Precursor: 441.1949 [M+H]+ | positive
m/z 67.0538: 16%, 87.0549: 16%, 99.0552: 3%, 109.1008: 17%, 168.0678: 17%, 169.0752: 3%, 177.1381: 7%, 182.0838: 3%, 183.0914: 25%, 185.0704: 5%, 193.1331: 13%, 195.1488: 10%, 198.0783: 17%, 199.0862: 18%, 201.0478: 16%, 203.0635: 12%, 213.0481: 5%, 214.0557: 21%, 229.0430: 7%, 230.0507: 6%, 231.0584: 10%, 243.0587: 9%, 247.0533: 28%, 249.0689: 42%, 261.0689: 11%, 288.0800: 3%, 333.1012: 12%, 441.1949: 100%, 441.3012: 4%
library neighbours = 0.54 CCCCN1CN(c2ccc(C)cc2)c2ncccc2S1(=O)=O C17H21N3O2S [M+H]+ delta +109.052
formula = C23H28N4O3S
smiles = c1(C)ccc(N2CN(CC(=O)NCCC3=CCCCC3)S(=O)(=O)c3cccnc32)cc1
instrument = Orbitrap ID-X
collision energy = merged NCE 20/30/60
